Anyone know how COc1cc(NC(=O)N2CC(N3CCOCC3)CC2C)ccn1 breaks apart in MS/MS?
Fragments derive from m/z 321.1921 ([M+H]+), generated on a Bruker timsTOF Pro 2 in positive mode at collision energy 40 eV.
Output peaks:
strong (>30%): 151.051 [C7H7N2O2+]
medium (5-30%): 129.103 [C6H13N2O+] 155.082 [C7H11N2O2+] 119.025 [C6H3N2O+]
weak (<5%): 171.150 [C9H19N2O+] 136.028 [C6H4N2O2+] 112.077 [C6H10NO+]
CCS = 184.2
